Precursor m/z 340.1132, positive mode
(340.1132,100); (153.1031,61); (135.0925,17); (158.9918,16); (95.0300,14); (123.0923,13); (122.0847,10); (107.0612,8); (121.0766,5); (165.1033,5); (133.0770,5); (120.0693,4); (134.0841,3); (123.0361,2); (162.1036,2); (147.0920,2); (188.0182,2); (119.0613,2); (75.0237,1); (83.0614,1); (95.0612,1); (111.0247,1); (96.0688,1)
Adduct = [M+H]+
Neutral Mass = 339.1053
Formula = C15H18FN3O3S
Precursor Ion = C15H19FN3O3S+
Fragments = 158.9918 C6H4FO2S+; 95.0300 C6H4F+
Name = 2-fluoro-N-{[(2R,3S)-2-(1-methyl-1H-imidazol-2-yl)oxolan-3-yl]methyl}benzene-1-sulfonamide
Smiles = Cn1ccnc1C1OCCC1CNS(=O)(=O)c1ccccc1F
Instrument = Bruker timsTOF Pro 2
Collision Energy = stepped 20/40/60 eV
Ccs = 171.2
